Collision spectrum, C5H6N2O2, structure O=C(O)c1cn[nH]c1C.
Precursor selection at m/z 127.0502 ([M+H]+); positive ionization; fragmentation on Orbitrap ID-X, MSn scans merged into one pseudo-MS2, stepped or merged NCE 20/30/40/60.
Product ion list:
41.026   3; 42.034   28; 54.034   2; 56.049   21; 83.060   69; 84.044   2
109.040   11; 127.050   100
